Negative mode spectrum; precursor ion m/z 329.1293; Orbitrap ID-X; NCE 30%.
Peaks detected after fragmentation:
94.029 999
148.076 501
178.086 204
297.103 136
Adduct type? [M-H]-. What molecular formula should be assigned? C18H19FN2O3. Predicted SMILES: COc1cc(=O)n2c(c1C(=O)NCc1ccc(F)cc1)CCCC2.
